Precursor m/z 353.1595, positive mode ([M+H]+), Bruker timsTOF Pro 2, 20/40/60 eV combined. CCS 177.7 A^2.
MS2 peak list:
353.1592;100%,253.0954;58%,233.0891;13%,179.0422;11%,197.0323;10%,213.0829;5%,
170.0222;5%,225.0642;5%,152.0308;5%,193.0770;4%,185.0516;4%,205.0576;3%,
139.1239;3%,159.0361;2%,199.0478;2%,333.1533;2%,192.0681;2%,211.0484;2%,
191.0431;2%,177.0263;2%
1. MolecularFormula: C17H19F3N4O
2. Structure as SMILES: N#Cc1ccc(C(F)(F)F)c(N2CCCC(N3CCNCC3=O)C2)c1
